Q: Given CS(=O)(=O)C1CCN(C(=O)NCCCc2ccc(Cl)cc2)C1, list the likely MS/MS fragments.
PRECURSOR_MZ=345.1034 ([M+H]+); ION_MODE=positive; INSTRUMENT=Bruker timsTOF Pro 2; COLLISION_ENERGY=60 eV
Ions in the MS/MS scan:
68.0503/130; 70.0659/999; 78.0345/34; 78.9854/121; 81.0010/98; 89.0394/92
90.0478/22; 96.0459/24; 115.0546/98; 116.0622/153; 121.0320/189; 125.0158/703
150.0589/534; 151.0319/62
Collision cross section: 172.7
